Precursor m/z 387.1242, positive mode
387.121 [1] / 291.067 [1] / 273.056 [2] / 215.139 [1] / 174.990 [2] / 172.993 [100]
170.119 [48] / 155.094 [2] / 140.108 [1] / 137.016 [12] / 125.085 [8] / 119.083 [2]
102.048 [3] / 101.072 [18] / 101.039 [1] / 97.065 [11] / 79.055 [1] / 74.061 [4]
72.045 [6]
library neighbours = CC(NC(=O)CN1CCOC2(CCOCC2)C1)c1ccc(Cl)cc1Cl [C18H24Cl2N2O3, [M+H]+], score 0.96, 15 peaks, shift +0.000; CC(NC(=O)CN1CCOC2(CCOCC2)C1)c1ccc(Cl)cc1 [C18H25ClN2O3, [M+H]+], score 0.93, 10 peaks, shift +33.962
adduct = [M+H]+
formula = C18H24Cl2N2O3
smiles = CC(NC(=O)CN1CCOC2(CCOCC2)C1)c1ccc(Cl)c(Cl)c1
instrument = Bruker timsTOF Pro 2
collision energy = 40 eV
ccs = 192.6
